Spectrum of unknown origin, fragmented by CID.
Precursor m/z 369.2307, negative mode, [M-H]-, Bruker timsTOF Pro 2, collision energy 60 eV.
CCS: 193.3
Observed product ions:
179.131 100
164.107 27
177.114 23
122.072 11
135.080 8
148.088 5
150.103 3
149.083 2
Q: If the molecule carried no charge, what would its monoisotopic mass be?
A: 370.2369
Q: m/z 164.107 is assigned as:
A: C10H14NO-
Q: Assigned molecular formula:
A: C21H30N4O2
Q: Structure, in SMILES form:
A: CCc1nc(C2CCN(C(=O)Cc3ccc(OCC(C)C)cc3)CC2)n[nH]1
